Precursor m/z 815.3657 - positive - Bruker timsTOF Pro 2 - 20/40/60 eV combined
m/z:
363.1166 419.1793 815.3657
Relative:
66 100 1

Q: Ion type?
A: [2M+Na]+
Q: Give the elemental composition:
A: C18H23F3N6O
